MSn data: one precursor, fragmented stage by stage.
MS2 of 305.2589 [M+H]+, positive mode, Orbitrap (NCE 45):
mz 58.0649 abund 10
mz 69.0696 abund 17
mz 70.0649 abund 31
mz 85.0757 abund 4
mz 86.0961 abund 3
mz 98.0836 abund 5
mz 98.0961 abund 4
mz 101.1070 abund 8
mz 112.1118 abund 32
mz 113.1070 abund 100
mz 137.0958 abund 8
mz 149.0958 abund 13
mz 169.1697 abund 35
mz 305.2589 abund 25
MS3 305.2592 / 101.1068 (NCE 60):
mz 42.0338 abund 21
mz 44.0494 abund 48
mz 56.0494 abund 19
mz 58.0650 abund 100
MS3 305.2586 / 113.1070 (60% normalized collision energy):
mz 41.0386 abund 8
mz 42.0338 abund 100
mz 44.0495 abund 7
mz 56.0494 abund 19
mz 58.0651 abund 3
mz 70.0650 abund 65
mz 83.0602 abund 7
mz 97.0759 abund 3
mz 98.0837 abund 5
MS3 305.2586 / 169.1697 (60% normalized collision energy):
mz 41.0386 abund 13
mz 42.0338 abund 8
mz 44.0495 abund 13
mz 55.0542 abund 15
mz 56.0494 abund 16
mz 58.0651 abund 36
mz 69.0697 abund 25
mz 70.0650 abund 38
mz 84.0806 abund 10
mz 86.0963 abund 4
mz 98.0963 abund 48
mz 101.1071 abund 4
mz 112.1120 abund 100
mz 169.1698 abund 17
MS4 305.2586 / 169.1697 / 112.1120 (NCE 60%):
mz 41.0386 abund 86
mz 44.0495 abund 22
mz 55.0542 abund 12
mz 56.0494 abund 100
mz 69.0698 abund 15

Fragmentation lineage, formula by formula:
C19H33N2O+, minus C14H20O gives C5H13N2+
C19H33N2O+, minus C13H20O gives C6H13N2+
C19H33N2O+, minus C9H12O gives C10H21N2+, minus C3H7N gives C7H14N+
1. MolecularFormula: C19H32N2O
2. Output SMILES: Cc1ccc(C)c(OCCCCCN2CCN(C)CC2)c1C
